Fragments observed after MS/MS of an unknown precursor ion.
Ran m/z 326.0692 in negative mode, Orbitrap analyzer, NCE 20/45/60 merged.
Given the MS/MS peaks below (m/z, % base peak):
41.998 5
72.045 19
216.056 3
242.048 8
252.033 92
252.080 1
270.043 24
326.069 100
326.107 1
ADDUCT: [M-H]-
FORMULA: C17H14ClN3O2
SMILES: CCC(=O)Nc1ccccc1-c1nc2cc(Cl)ccc2[nH]c1=O
